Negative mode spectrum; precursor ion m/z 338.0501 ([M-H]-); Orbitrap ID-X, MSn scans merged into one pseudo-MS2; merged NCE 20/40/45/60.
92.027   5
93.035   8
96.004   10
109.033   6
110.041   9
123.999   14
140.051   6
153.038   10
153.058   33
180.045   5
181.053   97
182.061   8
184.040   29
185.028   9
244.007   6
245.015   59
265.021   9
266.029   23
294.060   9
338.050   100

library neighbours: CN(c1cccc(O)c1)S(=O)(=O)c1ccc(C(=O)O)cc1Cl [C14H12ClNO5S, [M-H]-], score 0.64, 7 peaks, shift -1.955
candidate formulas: C15H14FNO5S (-0.9 ppm), C8H9ClF3N9O (+0.9 ppm), C13H8F3N5O3 (-1.6 ppm), C14H12F2N3O3P (-3.1 ppm); 49 CHNOPSFCl formulas within 5 ppm
formula: C15H14FNO5S
groups: carboxylic acid, aniline nitrogen, sulfonamide, benzene ring, aryl fluoride
smiles: CCOc1cccc(S(=O)(=O)Nc2ccc(C(=O)O)cc2F)c1
